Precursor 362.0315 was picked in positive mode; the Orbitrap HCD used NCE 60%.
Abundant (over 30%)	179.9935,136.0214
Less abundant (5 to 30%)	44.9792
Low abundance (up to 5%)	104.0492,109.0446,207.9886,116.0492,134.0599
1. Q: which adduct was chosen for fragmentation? [M+H]+
2. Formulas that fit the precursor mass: C17H12FNO3S2 (-0.1 ppm), C14H17Cl2N3S2 (+0.4 ppm), C12H4F5N5O3 (+2.2 ppm), C9H6ClF2N9O3 (-2.2 ppm); 69 CHNOPSFCl formulas within 5 ppm
3. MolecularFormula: C17H12FNO3S2
4. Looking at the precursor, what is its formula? C17H13FNO3S2+
5. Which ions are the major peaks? 179.9935 C8H6NS2+; 136.0214 C7H6NS+; 44.9792 CHS+
6. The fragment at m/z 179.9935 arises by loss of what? C9H7FO3
7. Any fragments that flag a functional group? 109.0446 = fluorobenzyl
8. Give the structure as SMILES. O=C(CSc1nc2ccccc2s1)OCC(=O)c1ccc(F)cc1
